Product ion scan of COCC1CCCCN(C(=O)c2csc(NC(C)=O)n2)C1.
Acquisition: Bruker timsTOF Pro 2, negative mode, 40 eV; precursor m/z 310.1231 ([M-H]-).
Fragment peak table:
Intense (30-100%): [83.024; 96.986 [C3HN2S-]; 124.981 [C4HN2OS-]; 226.090; 267.104; 268.112 [C12H18N3O2S-]; 310.123 [C14H20N3O3S-]]
Moderate (5-30%): [71.990; 97.993; 234.124]
Faint (0-5%): [81.975 [C3NS-]; 99.001 [C3H3N2S-]; 114.001 [C4H4NOS-]; 209.093; 236.106; 292.110 [C14H18N3O2S-]]
Collision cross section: 173.0
